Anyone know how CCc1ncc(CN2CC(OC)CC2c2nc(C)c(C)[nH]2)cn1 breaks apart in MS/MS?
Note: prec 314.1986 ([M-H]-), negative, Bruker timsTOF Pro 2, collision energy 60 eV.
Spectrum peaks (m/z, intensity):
m/z          INTENSITY    assignment
======================================
107.062      100          C6H7N2-
121.076      13           C7H9N2-
159.082      6
160.089      7            C9H10N3-
172.089      30           C10H10N3-
